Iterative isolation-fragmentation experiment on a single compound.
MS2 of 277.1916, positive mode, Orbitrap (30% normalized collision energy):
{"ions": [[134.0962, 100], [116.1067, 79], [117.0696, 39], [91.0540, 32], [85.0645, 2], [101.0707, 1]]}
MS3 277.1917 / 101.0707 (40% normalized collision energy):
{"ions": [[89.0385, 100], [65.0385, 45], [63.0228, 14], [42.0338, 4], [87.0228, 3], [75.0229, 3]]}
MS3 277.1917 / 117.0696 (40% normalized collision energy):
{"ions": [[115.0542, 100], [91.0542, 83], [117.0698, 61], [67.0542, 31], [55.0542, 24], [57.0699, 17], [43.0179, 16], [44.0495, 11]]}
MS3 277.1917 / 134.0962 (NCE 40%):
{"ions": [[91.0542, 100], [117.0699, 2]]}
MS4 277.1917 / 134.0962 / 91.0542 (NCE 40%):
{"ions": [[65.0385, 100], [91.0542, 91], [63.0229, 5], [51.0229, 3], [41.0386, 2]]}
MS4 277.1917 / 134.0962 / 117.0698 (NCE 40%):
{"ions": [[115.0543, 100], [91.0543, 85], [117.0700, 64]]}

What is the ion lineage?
C16H25N2O2+, minus C12H16O gives C4H9N2O+
C16H25N2O2+, minus C7H16N2O2 gives C9H9+
C16H25N2O2+, minus C7H13NO2 gives C9H12N+, minus C2H5N gives C7H7+
C16H25N2O2+, minus C7H13NO2 gives C9H12N+, minus H3N gives C9H9+
What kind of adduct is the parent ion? [M+H]+
Assigned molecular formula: C16H24N2O2
Give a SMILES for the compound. CN(C(=O)C(N)CCc1ccccc1)C1CCOCC1
